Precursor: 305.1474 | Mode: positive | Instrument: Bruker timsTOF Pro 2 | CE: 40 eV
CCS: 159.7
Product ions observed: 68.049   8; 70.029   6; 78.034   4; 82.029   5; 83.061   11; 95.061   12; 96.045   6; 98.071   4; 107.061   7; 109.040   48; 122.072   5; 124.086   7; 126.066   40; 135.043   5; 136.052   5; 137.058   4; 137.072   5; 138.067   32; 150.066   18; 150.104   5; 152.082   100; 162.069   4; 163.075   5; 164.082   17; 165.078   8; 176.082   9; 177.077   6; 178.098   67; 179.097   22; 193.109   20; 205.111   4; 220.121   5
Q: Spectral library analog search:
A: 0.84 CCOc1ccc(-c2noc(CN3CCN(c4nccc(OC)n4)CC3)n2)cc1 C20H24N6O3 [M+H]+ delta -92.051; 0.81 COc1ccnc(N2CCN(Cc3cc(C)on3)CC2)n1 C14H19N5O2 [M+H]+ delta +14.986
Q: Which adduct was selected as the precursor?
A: [M+H]+
Q: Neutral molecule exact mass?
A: 304.1396
Q: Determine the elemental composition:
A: C12H16N8O2
Q: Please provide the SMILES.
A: COc1ccnc(N2CCN(C(=O)Cn3cnnn3)CC2)n1
